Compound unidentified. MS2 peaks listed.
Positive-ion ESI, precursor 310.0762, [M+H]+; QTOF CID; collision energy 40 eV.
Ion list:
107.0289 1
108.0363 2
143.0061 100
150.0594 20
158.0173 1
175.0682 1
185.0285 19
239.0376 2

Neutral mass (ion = [M+H]+): 310.0762 - 1.0073 = 309.0689 Da.
Taking C14H13ClFN3O2 from the 59 candidates at 10 ppm (+2.9 ppm error, RDBE 9).
Peak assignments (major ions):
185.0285 C8H7ClFN2+, loss of C6H7NO2
150.0594 C8H7FN2+, loss of C6H7ClNO2
143.0061 C7H5ClF+, loss of C7H9N3O2
Structural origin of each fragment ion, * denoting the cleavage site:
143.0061 *Cc1cccc(Cl)c1F
Structure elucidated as C(c1noc(C2CN(C(C)=O)C2)n1)c1cccc(Cl)c1F; its formula is C14H13ClFN3O2.
